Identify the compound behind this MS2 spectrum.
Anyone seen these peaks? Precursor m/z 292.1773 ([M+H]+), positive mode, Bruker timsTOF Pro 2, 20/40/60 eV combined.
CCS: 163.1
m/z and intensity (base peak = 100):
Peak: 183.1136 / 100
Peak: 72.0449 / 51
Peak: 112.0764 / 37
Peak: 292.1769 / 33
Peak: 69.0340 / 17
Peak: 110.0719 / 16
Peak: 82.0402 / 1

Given [M+H]+, one obtains M = 292.1773 - 1.0073 = 291.1700 Da.
Candidates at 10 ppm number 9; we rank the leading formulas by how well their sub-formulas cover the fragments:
C14H21N5O2 +1.7 ppm, 100%
C11H22FN5O3 -2.2 ppm, 100%
C12H26N3O3P -4.0 ppm, 100%
C11H25N5O2S -9.9 ppm, 100%
Equal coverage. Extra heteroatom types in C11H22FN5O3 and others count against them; C14H21N5O2 stands (+1.7 ppm, RDBE 7).
Observed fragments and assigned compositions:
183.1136 C9H15N2O2+, loss of C5H7N3
112.0764 C6H10NO+, loss of C8H12N4O
110.0719 C5H8N3+, loss of C9H14N2O2
72.0449 C3H6NO+, loss of C11H16N4O
69.0340 C4H5O+, loss of C10H17N5O
Spectrum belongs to (2S,4S)-N-[2-(3-cyclopropyl-4H-1,2,4-triazol-4-yl)ethyl]-4-methyl-6-oxopiperidine-2-carboxamide (C14H21N5O2); structure given as CC1CC(=O)NC(C(=O)NCCn2cnnc2C2CC2)C1.
